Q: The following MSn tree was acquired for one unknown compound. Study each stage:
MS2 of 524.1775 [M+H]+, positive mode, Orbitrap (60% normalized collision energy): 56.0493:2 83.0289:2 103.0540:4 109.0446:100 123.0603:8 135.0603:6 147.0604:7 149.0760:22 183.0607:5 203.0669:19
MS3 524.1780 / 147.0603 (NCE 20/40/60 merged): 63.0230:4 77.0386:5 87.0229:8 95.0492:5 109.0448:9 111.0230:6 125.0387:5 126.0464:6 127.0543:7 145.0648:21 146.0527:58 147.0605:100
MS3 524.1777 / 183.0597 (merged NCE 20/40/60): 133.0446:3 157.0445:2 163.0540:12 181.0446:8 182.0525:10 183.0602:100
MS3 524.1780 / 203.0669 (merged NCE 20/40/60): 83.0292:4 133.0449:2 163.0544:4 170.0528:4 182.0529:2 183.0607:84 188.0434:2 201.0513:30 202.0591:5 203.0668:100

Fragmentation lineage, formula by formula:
C28H28ClF5NO+, minus C18H20ClF4NO gives C10H8F+
C28H28ClF5NO+, minus C15H20ClF4NO gives C13H8F+
C28H28ClF5NO+, minus C15H19ClF3NO gives C13H9F2+
Formula	C28H27ClF5NO
Smiles	OC1(c2ccc(Cl)c(C(F)(F)F)c2)CCN(CCCC(c2ccc(F)cc2)c2ccc(F)cc2)CC1
Name	Penfluridol
